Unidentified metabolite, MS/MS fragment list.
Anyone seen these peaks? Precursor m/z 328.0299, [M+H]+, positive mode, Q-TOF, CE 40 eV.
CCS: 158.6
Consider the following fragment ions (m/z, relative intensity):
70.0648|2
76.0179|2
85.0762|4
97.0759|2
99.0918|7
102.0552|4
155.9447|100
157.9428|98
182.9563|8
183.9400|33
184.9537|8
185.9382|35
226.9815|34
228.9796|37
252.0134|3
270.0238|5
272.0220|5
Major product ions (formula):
270.0238 C10H13BrN3O+, 226.9815 C8H8BrN2O+, 183.9400 C6H3BrNO+, 182.9563 C6H4BrN2+, 155.9447 C5H3BrN+, 102.0552 C4H8NO2+, 99.0918 C5H11N2+, 85.0762 C4H9N2+
Determine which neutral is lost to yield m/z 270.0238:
C2H2O2
What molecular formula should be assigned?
C12H14BrN3O3
How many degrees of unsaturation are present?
7
Write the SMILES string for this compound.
O=C(CO)N1CCN(C(=O)c2ccc(Br)cn2)CC1
